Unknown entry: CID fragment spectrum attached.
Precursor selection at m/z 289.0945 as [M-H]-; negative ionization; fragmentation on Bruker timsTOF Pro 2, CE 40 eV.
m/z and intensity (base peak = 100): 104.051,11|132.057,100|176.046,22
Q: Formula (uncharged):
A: C13H14N4O4
Q: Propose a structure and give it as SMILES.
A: Cn1nnc2cc(C(=O)N3CCOCC3C(=O)O)ccc21
